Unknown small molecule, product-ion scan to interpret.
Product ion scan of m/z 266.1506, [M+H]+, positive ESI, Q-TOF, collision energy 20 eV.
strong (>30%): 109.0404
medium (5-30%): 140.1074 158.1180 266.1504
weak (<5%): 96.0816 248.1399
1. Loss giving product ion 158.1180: C5H4N2O
2. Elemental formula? C13H19N3O3
3. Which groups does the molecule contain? carboxylic acid; amide; piperidine; pyrazole
4. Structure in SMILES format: Cc1[nH]ncc1C(=O)N1CCCC(CCC(=O)O)C1
